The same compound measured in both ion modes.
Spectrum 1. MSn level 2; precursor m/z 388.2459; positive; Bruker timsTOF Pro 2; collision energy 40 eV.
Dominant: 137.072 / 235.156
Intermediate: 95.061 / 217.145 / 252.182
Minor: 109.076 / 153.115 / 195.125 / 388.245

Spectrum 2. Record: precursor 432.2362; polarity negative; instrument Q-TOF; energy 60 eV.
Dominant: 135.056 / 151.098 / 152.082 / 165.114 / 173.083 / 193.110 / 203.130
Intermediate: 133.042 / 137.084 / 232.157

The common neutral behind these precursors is 387.2386 from 388.2459 as [M+H]+; 387.2380 from 432.2362 as [M+HCOO]-.
1. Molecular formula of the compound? C19H29N7O2
2. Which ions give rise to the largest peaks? from the [M+H]+ precursor, 252.182 C12H22N5O+; 235.156 C12H19N4O+; 217.145 C12H17N4+; 137.072 C7H9N2O+; 95.061 C5H7N2+
3. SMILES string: CCN(C)c1cc(N2CC(O)CC2CNC(=O)CCc2nccn2C)ncn1
